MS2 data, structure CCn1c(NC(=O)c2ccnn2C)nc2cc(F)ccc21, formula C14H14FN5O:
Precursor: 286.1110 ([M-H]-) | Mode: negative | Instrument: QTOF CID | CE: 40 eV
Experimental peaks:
81.046 8 C4H5N2-
150.046 13
150.051 2
176.027 100 C8H3FN3O-
204.055 6
258.077 4
286.115 5 C14H13FN5O-
CCS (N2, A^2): 166.2
